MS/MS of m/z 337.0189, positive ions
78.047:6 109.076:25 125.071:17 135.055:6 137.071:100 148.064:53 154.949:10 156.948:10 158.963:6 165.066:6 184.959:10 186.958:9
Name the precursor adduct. [M+H]+. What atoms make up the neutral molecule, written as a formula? C14H13BrN2O3. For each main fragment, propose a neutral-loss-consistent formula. 154.949 C6H4Br+; 148.064 C8H8N2O+; 137.071 C7H9N2O+; 125.071 C6H9N2O+; 109.076 C6H9N2+. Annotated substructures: amide, benzene ring, pyridine, aryl bromide. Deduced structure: Cn1cccc(NC(=O)COc2ccc(Br)cc2)c1=O. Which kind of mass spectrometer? Bruker timsTOF Pro 2. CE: 40 eV. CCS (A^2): 170.6.
